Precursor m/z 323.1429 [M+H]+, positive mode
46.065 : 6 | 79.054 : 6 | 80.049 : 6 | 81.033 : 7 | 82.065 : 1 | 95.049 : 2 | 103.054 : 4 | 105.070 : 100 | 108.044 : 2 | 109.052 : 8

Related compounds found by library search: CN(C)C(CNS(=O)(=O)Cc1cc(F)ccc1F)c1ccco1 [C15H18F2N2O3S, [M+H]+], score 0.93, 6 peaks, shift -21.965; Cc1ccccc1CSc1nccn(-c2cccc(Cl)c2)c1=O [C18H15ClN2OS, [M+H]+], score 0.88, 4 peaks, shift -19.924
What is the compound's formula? C16H22N2O3S
Major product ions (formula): 109.052 C6H7NO+, 105.070 C8H9+, 103.054 C8H7+, 81.033 C5H5O+, 80.049 C5H6N+, 79.054 C6H7+, 46.065 C2H8N+
2D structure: CN(C)C(CNS(=O)(=O)CCc1ccccc1)c1ccco1
Instrument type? Orbitrap ID-X
Energy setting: NCE 60
